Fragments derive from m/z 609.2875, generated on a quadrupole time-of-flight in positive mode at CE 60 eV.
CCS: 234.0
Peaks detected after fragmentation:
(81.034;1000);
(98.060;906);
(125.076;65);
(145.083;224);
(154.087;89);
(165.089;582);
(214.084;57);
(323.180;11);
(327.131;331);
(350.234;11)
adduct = [2M+H]+
formula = C14H19F3N2O2
smiles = O=C(NCc1ccco1)NC1CCCCC1CC(F)(F)F
